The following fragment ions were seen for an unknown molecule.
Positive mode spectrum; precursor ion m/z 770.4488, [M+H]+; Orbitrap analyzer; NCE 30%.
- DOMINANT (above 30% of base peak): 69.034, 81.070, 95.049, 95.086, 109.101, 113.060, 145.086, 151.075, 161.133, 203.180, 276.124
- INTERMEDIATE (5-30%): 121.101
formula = C43H63NO11
name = selamectin
smiles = COC1CC(OC2C(C)=CCC3CC(CC4(CCC(C)C(C5CCCCC5)O4)O3)OC(=O)C3C=C(C)C(=NO)C4OCC(=CC=CC2C)C34O)OC(C)C1O
